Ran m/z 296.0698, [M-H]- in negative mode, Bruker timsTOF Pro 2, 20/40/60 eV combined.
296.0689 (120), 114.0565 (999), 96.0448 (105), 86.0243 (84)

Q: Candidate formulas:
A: C14H16ClNO4 (+1.0 ppm), C12H21ClFNS2 (-5.8 ppm), C9H13F6NO3 (-9.7 ppm); 45 CHNOPSFCl formulas within 10 ppm
Q: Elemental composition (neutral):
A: C14H16ClNO4
Q: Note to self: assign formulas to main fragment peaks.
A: 114.0565 C5H8NO2-, 96.0448 C5H6NO-, 86.0243 C3H4NO2-
Q: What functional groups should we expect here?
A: carboxylic acid; amide; methoxy; benzene ring; aryl chloride
Q: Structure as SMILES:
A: COc1ccc(CC(=O)NC2(C(=O)O)CCC2)c(Cl)c1
